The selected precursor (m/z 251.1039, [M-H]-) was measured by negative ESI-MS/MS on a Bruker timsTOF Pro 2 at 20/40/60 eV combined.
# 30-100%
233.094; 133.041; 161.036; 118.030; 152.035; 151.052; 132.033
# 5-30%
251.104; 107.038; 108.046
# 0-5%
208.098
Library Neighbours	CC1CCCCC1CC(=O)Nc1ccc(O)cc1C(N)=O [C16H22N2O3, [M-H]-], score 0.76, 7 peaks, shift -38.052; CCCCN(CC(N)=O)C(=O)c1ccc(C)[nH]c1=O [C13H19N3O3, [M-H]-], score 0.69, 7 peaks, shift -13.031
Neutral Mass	252.1110
Formula	C12H16N2O4
Smiles	CC(C)C(O)C(=O)Nc1ccc(O)cc1C(N)=O
